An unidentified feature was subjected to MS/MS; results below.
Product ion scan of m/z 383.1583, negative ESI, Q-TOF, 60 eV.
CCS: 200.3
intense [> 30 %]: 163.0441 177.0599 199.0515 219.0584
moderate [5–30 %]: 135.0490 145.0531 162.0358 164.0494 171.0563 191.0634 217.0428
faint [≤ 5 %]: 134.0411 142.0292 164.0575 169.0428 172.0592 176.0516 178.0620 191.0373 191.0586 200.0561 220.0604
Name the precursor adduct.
[M-H]-
Monoisotopic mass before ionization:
384.1649
Ion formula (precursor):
C22H21F2N2O2-
Annotate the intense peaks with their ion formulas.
219.0584 C11H8FN2O2-, 177.0599 C10H8FNO-, 163.0441 C9H6FNO-
Which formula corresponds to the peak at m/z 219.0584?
C11H8FN2O2-
From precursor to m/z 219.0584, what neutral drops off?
C11H13F
What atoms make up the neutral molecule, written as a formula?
C22H22F2N2O2
Total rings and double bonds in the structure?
12
Does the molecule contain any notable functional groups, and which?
amide, lactam, benzene ring, aryl fluoride
Structure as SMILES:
O=C1CCc2cc(C(=O)NCC3(c4ccc(F)cc4)CCCC3)c(F)cc2N1
So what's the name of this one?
7-fluoro-N-{[1-(4-fluorophenyl)cyclopentyl]methyl}-2-oxo-1,2,3,4-tetrahydroquinoline-6-carboxamide
